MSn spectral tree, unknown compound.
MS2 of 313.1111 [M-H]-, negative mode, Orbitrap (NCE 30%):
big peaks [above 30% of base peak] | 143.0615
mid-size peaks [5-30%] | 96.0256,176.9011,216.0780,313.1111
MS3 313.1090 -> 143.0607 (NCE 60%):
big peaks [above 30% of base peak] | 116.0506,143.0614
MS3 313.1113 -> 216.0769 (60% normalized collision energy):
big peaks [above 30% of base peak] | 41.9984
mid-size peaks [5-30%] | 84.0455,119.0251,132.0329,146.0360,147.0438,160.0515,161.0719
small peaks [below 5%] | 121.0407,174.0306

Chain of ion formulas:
C16H14FN4O2- -(C7H7FN2O2)-> C9H7N2-
C16H14FN4O2- -(C5H4FN)-> C11H10N3O2-
formula	C16H15FN4O2
smiles	O=C(NCc1cncc(N2CCCC2=O)c1)c1cncc(F)c1
